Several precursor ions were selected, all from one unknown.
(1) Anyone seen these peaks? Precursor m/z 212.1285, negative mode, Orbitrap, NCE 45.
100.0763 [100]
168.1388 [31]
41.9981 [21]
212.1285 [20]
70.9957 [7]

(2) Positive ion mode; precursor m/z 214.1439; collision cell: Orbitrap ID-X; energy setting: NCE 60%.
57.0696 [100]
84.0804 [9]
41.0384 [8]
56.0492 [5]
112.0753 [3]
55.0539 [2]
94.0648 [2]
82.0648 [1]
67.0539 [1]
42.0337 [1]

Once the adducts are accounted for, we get 213.1358 from 212.1285 as [M-H]-; 213.1366 from 214.1439 as [M+H]+.
What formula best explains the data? C11H19NO3
Which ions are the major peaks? from the [M+H]+ precursor, 112.0753 C6H10NO+, 84.0804 C5H10N+, 57.0696 C4H9+, 56.0492 C3H6N+, 41.0384 C3H5+
SMILES: CC(C)(C)C(=O)N1CCC(C(=O)O)CC1
